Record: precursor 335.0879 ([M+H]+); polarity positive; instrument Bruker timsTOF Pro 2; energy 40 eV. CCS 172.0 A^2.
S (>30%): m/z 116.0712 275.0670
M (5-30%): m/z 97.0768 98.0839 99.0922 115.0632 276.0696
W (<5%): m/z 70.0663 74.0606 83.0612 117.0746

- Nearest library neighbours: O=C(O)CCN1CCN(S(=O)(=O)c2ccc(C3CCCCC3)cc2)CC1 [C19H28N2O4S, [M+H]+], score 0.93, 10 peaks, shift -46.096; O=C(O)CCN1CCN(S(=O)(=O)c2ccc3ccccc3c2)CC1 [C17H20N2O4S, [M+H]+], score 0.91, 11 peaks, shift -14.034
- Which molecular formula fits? C13H16F2N2O4S
- Which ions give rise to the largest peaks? 275.0670 C11H13F2N2O2S+; 116.0712 C5H10NO2+; 115.0632 C5H9NO2+; 99.0922 C5H11N2+; 97.0768 C5H9N2+
- Observed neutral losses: C2H4O2 (acetic acid) to 275.0670
- Structure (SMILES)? O=C(O)CCN1CCN(S(=O)(=O)c2cc(F)ccc2F)CC1
